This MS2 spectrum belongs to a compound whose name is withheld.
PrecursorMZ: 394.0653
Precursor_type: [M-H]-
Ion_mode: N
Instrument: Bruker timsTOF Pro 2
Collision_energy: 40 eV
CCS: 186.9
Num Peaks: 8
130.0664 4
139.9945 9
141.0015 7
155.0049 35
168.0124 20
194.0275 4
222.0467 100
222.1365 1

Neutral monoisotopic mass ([M-H]-): 394.0653 + 1.0073 = 395.0726 Da
Elemental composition C15H17N5O4S2 (+1.0 ppm, RDBE 10), picked from 187 formulas within 10 ppm.
With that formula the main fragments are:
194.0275 C9H8NO2S-, loss of C6H8N4O2S
168.0124 C7H6NO2S-, loss of C8H10N4O2S
141.0015 C6H5O2S-, loss of C9H11N5O2S
Substructure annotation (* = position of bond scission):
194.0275 *c1ccc(S(=O)(=O)NCC(*)C)cc1
168.0124 *CNS(=O)(=O)c1ccc(*)cc1
The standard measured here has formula C15H17N5O4S2 and structure CC(C#N)CNS(=O)(=O)c1ccc(S(=O)(=O)N2CCn3nccc32)cc1.
